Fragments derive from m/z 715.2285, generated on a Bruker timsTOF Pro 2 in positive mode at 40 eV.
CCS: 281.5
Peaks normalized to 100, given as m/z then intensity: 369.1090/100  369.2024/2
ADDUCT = [2M+Na]+
FORMULA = C17H19ClN4O2
